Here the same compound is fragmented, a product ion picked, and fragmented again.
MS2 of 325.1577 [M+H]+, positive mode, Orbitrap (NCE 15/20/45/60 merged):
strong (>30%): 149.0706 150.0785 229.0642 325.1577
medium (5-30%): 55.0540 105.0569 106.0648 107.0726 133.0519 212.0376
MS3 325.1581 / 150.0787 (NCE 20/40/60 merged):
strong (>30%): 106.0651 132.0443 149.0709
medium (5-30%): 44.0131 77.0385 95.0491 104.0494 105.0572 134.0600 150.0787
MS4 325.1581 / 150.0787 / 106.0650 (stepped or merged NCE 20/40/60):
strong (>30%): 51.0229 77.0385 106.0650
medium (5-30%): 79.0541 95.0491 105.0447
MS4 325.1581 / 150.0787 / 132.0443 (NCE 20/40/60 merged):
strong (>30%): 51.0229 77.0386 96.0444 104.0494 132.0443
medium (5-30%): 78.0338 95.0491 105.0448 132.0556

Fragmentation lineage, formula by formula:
C16H25N2O3S+, minus C8H15O2S gives C8H10N2O+, minus CH2NO gives C7H8N+
C16H25N2O3S+, minus C8H15O2S gives C8H10N2O+, minus H4N gives C8H6NO+
Q: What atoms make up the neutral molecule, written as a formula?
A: C16H24N2O3S
Q: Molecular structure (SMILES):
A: CN(c1ccc(C(=O)NC2CCCCCC2)cc1)S(C)(=O)=O
